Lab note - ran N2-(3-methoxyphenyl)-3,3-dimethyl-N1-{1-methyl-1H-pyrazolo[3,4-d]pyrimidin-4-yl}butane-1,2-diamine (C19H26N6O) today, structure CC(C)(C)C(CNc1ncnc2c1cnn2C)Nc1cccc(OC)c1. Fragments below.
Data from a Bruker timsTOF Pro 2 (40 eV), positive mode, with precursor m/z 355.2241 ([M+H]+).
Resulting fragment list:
+++ (>30%)	136.0762 [C8H10NO+]; 162.0781 [C7H8N5+]
++ (5-30%)	133.0514 [C6H5N4+]; 150.0779 [C6H8N5+]; 176.0936 [C8H10N5+]; 232.1559 [C12H18N5+]
+ (<5%)	108.0572; 124.0760 [C7H10NO+]
